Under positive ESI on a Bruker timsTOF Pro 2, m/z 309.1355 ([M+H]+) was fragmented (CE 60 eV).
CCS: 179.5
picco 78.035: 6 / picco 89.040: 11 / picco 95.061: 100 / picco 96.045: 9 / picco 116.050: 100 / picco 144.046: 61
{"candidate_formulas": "C10H16N10S (+0.7 ppm), C17H16N4O2 (+2.9 ppm), C10H21FN6S2 (+9.4 ppm); 35 CHNOPSFCl formulas within 10 ppm", "formula": "C17H16N4O2", "smiles": "O=C(CCNC(=O)c1ccc2[nH]ccc2c1)Nc1ccncc1"}
